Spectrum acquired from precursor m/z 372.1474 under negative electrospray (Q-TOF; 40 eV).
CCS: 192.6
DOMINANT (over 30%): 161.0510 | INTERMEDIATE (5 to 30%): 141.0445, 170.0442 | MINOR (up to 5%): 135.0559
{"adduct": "[M+HCOO]-", "neutral_mass": "327.1495", "formula": "C17H18FN5O", "fragments": "161.0510 C9H6FN2-; 141.0445 C9H5N2-", "groups": "urea, benzene ring, imidazole, aryl fluoride", "smiles": "Cn1ccc(CNC(=O)NCc2ccc(-n3ccnc3)c(F)c2)c1"}
